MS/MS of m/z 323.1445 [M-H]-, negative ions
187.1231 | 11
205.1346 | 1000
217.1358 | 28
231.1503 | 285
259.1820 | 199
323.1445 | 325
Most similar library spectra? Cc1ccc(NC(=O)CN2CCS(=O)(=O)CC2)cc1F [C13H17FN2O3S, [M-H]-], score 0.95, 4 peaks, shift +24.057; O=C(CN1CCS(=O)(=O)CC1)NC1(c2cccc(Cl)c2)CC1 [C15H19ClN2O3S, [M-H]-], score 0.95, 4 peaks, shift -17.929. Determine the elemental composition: C16H24N2O3S. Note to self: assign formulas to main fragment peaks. 259.1820 C16H23N2O-; 231.1503 C14H19N2O-; 205.1346 C12H17N2O-. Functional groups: amide; sulfone; tertiary amine; benzene ring. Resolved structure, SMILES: N(C(=O)CN1CCS(=O)(=O)CC1)c1c(CC)cccc1CC. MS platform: Bruker timsTOF Pro 2. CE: 20 eV. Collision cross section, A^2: 177.2.
